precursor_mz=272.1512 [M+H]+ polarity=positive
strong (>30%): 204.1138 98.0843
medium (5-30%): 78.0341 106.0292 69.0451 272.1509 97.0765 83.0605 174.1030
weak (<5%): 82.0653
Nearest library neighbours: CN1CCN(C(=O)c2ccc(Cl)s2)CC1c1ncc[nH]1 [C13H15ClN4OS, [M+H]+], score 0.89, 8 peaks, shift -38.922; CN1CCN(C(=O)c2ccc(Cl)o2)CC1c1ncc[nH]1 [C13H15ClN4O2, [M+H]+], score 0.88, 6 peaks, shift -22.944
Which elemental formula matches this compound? C14H17N5O
Any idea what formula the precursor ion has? C14H18N5O+
Molecular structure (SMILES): CN1CCN(C(=O)c2ccncc2)CC1c1ncc[nH]1
Instrument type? Bruker timsTOF Pro 2
Which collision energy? stepped 20/40/60 eV
CCS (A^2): 161.5
